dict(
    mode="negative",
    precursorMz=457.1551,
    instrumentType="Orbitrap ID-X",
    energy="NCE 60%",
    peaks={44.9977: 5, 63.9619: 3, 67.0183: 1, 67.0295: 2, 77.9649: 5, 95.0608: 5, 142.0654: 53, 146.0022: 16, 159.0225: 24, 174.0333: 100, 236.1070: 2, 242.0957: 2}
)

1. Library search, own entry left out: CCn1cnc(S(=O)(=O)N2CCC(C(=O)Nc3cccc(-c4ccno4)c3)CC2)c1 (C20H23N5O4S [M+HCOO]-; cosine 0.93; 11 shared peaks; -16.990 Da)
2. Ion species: [M+HCOO]-
3. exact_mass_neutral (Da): 412.1569
4. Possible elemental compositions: C21H24N4O3S (0.0 ppm), C11H22F2N10O3S (+0.9 ppm), C21H22ClFN6 (-2.3 ppm), C15H30Cl2N6OS (-2.4 ppm), C18H31ClFO5P (-3.1 ppm); 77 CHNOPSFCl formulas within 5 ppm
5. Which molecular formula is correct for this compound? C21H24N4O3S
6. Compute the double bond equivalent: 12
7. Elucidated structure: CCn1cnc(S(=O)(=O)N2CCC(C(=O)Nc3cccc4ccccc34)CC2)c1
8. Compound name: 1-[(1-ETHYL-1H-IMIDAZOL-4-YL)SULFONYL]-N-(NAPHTHALEN-1-YL)PIPERIDINE-4-CARBOXAMIDE
